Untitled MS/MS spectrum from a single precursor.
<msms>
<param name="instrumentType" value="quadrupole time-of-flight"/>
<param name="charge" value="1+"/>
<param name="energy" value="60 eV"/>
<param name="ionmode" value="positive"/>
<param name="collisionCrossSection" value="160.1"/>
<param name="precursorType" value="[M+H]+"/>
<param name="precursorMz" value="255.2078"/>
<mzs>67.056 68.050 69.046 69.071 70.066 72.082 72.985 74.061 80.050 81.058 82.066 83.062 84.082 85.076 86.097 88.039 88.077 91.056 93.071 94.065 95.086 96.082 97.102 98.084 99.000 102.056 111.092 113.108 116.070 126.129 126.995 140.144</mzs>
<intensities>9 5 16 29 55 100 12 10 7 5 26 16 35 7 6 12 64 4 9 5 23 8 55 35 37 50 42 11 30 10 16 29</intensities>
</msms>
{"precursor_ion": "C14H27N2O2+", "fragments": "111.092 C6H11N2+; 102.056 C4H8NO2+; 98.084 C5H10N2+; 97.102 C7H13+; 88.077 C4H10NO+; 84.082 C5H10N+; 72.082 C4H10N+; 70.066 C4H8N+", "formula": "C14H26N2O2", "smiles": "O=C(O)CN1CCCN(CC2CCCCC2)CC1"}
